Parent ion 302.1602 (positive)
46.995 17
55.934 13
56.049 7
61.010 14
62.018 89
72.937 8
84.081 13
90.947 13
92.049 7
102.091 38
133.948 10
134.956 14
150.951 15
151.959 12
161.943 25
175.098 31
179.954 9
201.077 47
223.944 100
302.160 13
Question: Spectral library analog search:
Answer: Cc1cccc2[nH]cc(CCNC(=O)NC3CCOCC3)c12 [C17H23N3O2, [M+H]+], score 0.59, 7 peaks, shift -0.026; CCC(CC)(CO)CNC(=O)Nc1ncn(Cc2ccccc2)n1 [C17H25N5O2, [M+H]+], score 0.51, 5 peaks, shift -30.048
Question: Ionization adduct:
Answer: [M+H]+
Question: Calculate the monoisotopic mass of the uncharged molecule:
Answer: 301.1539
Question: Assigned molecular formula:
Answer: C15H19N5O2
Question: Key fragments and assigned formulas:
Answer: 201.077 C10H9N4O+, 175.098 C9H11N4+, 102.091 C5H12NO+, 92.049 C6H6N+, 84.081 C5H10N+, 56.049 C3H6N+
Question: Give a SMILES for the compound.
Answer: Cc1nc(NC(=O)N2CCCC2CO)nn1-c1ccccc1
Question: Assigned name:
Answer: 2-(hydroxymethyl)-N-(5-methyl-1-phenyl-1H-1,2,4-triazol-3-yl)pyrrolidine-1-carboxamide
Question: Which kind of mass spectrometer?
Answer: Orbitrap ID-X
Question: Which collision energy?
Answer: stepped or merged NCE 20/30/60
